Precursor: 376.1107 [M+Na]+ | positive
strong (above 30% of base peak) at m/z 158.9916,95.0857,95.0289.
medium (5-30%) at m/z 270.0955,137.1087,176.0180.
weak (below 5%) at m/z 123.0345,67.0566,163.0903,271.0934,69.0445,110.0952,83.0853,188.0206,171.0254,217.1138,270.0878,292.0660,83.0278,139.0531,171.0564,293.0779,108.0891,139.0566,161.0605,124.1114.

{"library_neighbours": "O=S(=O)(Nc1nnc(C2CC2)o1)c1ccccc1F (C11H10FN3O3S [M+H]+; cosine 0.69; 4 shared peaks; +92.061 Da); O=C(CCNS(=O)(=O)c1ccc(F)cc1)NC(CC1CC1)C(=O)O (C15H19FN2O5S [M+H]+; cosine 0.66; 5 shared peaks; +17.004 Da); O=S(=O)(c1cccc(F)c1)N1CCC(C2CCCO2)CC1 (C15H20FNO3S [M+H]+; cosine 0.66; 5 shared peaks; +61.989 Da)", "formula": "C16H20FN3O3S", "groups": "sulfonamide, benzene ring, aryl fluoride", "smiles": "Cc1nc(C2(NS(=O)(=O)c3ccccc3F)CCCCCC2)no1", "instrument": "Bruker timsTOF Pro 2", "collision_energy": "40 eV", "ccs": "183.8"}
